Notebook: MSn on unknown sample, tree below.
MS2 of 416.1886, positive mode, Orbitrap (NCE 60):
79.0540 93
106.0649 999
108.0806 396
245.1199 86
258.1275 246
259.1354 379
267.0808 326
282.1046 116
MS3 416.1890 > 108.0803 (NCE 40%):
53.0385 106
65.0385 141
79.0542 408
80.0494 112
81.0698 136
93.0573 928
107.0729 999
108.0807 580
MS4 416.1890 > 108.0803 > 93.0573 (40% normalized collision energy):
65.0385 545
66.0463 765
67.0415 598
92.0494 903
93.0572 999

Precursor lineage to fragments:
C26H27ClN3+ -(C19H17ClN2)-> C7H10N+ -(CH3)-> C6H7N+
Question: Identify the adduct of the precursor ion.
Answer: [M+H]+
Question: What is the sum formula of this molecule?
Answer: C26H26ClN3
Question: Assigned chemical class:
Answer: Benzocycloheptapyridines
Question: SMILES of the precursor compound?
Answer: Cc1cncc(CN2CCC(=C3c4ccc(Cl)cc4CCc4cccnc43)CC2)c1
Question: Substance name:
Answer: Rupatadine
